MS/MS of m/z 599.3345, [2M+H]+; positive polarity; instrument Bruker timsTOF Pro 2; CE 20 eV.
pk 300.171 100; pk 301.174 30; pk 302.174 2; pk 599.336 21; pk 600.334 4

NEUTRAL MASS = 299.1634
FORMULA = C17H21N3O2
FRAGMENTS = 300.171 C17H22N3O2+
